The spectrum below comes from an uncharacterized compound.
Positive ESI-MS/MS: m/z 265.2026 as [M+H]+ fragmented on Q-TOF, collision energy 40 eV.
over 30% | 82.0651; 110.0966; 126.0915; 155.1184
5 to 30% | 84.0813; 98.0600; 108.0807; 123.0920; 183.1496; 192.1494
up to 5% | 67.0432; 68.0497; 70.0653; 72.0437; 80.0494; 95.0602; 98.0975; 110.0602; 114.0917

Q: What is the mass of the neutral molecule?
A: 264.1950
Q: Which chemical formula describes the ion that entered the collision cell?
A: C14H25N4O+
Q: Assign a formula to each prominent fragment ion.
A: 126.0915 C7H12NO+, 110.0966 C7H12N+, 82.0651 C5H8N+
Q: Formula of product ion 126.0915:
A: C7H12NO+
Q: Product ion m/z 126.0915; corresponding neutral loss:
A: C7H13N3
Q: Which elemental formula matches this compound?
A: C14H24N4O
Q: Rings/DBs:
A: 5
Q: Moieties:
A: amide, tertiary amine, pyrrolidine, imidazole
Q: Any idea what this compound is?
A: N,N-dimethyl-1-[3-(2-methyl-1H-imidazol-1-yl)propyl]pyrrolidine-2-carboxamide
Q: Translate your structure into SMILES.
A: Cc1nccn1CCCN1CCCC1C(=O)N(C)C
